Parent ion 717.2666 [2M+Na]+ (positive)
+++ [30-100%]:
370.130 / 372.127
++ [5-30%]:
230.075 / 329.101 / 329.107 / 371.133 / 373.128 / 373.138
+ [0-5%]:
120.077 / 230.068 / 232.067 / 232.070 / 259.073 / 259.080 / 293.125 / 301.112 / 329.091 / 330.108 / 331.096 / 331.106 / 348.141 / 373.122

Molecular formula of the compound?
C18H22ClN3O2
Formula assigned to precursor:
C36H44Cl2N6NaO4+
Q: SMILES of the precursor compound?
Cc1onc(C)c1NC(=O)N1CCCCCC1c1ccc(Cl)cc1
Instrument:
Bruker timsTOF Pro 2
CE:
stepped 20/40/60 eV
CCS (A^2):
260.2
